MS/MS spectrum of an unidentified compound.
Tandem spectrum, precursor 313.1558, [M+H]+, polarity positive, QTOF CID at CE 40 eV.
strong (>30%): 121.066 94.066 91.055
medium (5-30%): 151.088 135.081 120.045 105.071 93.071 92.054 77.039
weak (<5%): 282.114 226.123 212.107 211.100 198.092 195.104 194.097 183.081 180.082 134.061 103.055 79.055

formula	C18H20N2O3
smiles	CNC(=O)c1cccc(NC(=O)CCc2ccccc2OC)c1
name	3-[3-(2-methoxyphenyl)propanamido]-N-methylbenzamide
